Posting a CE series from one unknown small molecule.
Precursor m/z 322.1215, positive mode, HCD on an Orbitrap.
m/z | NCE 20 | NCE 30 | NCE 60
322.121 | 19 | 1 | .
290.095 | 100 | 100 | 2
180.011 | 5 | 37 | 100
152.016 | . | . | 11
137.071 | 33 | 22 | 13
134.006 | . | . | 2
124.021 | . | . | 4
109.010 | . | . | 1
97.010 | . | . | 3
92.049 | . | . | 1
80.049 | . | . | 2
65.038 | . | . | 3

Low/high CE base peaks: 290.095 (C14H16N3O2S+) / 180.011 (C8H6NO2S+).
Precursor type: [M+H]+. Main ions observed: 290.095 C14H16N3O2S+, 180.011 C8H6NO2S+, 152.016 C7H6NOS+, 137.071 C7H9N2O+. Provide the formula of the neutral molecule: C15H19N3O3S. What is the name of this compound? methyl 4,5-dimethyl-2-{[(1,3,5-trimethyl-1H-pyrazol-4-yl)carbonyl]amino}-3-thiophenecarboxylate. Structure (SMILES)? COC(=O)c1c(NC(=O)c2c(C)nn(C)c2C)sc(C)c1C.
